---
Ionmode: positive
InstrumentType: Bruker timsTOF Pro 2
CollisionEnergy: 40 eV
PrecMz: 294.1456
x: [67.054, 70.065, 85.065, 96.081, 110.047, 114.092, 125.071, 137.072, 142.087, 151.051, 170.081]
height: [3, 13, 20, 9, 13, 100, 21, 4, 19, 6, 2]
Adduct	[M+H]+
Formula	C14H19N3O4
Smiles	c1cc(OC)ncc1NC(=O)CN1CCCCC(O)C1=O
Name	2-(3-hydroxy-2-oxoazepan-1-yl)-N-(6-methoxypyridin-3-yl)acetamide
